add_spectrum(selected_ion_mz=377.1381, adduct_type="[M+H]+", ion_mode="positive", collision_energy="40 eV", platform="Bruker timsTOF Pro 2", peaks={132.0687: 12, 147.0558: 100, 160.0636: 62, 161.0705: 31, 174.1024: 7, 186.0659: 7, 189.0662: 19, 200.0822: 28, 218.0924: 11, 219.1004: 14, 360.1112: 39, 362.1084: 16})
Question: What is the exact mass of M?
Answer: 376.1302
Question: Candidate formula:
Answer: C18H21ClN4O3
Question: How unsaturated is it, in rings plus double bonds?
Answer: 10
Question: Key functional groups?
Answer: amide, benzene ring, pyrazole, aryl chloride
Question: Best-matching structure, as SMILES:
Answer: Cc1cc(Cl)ccc1OCC(=O)NCC1CCn2ncc(C(N)=O)c2C1
Question: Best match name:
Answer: 5-{[2-(4-chloro-2-methylphenoxy)acetamido]methyl}-4H,5H,6H,7H-pyrazolo[1,5-a]pyridine-3-carboxamide
